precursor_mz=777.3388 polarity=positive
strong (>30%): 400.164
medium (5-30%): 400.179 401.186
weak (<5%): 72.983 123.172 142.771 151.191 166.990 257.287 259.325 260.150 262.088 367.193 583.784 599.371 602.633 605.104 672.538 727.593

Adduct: [2M+Na]+
Theoretical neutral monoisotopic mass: 377.1739
Based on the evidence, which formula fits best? C22H23N3O3
Annotate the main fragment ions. 400.164 C22H23N3NaO3+
Moieties: amide; alcohol; benzene ring; piperidine; pyrimidine
Proposed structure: Cc1nc2ccccc2c(=O)n1-c1ccc(C(=O)N2CCCC(C)(O)C2)cc1
Instrument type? Bruker timsTOF Pro 2
Which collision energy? 20/40/60 eV combined
CCS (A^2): 279.5
